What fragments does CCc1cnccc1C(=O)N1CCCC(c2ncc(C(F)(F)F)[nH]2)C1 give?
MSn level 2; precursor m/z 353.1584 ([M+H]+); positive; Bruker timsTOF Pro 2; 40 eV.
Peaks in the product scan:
78.035 4
79.055 3
106.066 36
108.081 2 C7H10N+
116.050 6
134.061 100 C8H8NO+
353.160 5 C17H20F3N4O+
CCS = 178.1
